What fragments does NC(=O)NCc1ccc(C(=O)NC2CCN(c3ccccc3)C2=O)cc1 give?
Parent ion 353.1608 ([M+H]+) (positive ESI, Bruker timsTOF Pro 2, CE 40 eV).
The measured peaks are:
+++ above 30% of base peak:
132.045,160.040,177.066
++ 5-30%:
89.039,104.049,106.064,132.082,160.076
+ below 5%:
77.037,91.055
